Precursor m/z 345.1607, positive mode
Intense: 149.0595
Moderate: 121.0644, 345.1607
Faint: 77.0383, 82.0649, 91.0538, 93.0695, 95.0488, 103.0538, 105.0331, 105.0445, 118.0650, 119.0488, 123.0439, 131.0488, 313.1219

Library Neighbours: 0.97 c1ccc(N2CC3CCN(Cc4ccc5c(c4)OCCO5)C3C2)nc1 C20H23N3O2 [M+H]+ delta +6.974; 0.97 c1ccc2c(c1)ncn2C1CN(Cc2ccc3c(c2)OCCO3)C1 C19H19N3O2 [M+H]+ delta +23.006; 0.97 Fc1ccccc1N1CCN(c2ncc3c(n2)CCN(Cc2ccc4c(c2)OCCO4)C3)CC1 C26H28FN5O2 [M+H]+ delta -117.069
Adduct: [M+H]+
Neutral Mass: 344.1536
Formula: C19H21FN2O3
Fragments: 149.0595 C9H9O2+; 123.0439 C7H7O2+; 121.0644 C8H9O+
Rdbe: 10
Smiles: Fc1ccc(OCC2CCN(Cc3ccc4c(c3)OCCO4)C2)nc1
Instrument: Orbitrap ID-X
Collision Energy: merged NCE 20/30/60
